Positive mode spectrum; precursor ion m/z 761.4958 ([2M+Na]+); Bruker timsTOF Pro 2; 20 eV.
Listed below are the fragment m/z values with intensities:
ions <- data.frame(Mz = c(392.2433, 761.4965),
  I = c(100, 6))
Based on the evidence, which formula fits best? C21H31N5O
